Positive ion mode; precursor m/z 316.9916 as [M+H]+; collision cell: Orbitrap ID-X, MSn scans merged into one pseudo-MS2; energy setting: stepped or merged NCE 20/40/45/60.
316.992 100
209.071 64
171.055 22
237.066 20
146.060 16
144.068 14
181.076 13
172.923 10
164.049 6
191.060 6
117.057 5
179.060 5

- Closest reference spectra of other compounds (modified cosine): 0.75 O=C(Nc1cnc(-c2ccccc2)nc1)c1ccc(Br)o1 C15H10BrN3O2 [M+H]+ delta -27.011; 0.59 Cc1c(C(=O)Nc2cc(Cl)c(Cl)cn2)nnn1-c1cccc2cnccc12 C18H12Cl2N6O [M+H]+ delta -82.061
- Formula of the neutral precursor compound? C14H9BrN2O2
- What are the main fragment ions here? 237.066 C14H9N2O2+; 209.071 C13H9N2O+; 172.923 C5H2BrO2+; 171.055 C10H7N2O+; 144.068 C9H8N2+
- Proposed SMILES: N(C(=O)c1ccc(Br)o1)c1cccc2ncccc12
- Annotated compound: 5-bromo-N-(5-quinolinyl)-2-furamide
